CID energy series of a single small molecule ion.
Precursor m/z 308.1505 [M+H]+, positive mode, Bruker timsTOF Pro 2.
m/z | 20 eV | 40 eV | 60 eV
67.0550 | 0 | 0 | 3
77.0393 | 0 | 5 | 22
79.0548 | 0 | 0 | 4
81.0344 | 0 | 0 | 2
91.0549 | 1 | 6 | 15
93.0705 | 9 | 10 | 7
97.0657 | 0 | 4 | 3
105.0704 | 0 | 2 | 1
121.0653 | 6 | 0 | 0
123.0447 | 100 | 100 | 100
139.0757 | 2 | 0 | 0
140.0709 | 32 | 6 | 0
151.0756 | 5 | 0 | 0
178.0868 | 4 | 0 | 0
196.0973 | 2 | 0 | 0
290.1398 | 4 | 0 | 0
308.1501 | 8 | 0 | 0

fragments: 140.0709 C7H10NO2+, 123.0447 C7H7O2+, 93.0705 C7H9+, 91.0549 C7H7+, 77.0393 C6H5+
formula: C16H21NO5
name: 8-(2,4-dimethylfuran-3-amido)-5-oxaspiro[3.5]nonane-2-carboxylic acid
smiles: C(=O)(NC1CCOC2(C1)CC(C(=O)O)C2)c1c(C)coc1C
